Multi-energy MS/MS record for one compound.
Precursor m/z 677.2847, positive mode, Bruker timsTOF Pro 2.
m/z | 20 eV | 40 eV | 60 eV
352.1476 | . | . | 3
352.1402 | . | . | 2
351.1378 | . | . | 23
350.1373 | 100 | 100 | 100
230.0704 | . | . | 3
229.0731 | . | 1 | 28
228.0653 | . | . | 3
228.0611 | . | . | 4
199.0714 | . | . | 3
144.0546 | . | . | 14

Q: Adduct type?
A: [2M+Na]+
Q: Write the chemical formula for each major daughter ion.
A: 350.1373 C19H21NNaO4+, 144.0546 C8H9NaO+
Q: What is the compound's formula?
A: C19H21NO4
Q: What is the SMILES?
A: Cc1ccc(OC(C)C(=O)NCc2ccc3c(c2)OCO3)cc1C
